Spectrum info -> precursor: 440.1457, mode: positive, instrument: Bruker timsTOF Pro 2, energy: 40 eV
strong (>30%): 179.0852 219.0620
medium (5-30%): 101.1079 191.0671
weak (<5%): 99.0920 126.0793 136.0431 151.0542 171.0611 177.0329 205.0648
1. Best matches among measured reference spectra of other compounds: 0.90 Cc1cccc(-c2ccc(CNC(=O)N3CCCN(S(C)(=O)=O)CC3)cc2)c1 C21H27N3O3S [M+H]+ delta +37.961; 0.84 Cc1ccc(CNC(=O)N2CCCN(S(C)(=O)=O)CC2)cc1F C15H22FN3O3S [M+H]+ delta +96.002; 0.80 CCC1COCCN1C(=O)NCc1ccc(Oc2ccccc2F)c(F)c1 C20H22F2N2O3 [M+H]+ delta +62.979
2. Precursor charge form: [M+H]+
3. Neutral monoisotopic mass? 439.1377
4. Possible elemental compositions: C20H23F2N3O4S (+1.6 ppm), C27H21NO5 (-8.1 ppm), C15H21ClF3N7O3 (+8.6 ppm); 223 CHNOPSFCl formulas within 10 ppm
5. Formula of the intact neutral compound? C20H23F2N3O4S
6. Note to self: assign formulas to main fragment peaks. 219.0620 C13H9F2O+; 191.0671 C12H9F2+; 101.1079 C5H13N2+
7. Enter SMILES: CS(=O)(=O)N1CCCN(C(=O)NCc2ccc(Oc3ccccc3F)c(F)c2)CC1
